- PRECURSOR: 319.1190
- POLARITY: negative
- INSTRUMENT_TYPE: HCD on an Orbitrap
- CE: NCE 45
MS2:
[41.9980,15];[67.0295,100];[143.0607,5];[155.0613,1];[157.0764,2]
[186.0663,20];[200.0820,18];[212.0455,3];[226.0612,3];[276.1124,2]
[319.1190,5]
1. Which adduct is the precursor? [M-H]-
2. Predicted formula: C18H16N4O2
3. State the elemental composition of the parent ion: C18H15N4O2-
4. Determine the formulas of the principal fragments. 200.0820 C11H10N3O-; 186.0663 C10H8N3O-; 67.0295 C3H3N2-
5. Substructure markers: 41.9980 = cyanate
6. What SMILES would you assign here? Cc1ccc(NC(=O)c2[nH]cnc2C(=O)Nc2ccccc2)cc1
